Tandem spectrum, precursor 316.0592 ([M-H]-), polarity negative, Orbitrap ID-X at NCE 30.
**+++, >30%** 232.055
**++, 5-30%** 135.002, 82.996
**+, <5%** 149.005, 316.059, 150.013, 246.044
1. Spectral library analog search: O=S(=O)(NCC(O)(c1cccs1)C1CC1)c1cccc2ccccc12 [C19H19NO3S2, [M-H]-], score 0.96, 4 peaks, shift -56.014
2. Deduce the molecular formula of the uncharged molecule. C15H15N3OS2
3. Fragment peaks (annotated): 232.055 C11H10N3OS-; 135.002 C6H3N2S-; 82.996 C4H3S-
4. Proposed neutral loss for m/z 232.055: C4H4S
5. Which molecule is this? 1-cyclopropyl-2-({[1,3]thiazolo[4,5-c]pyridin-2-yl}amino)-1-(thiophen-2-yl)ethan-1-ol
6. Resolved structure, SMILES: OC(CNc1nc2cnccc2s1)(c1cccs1)C1CC1
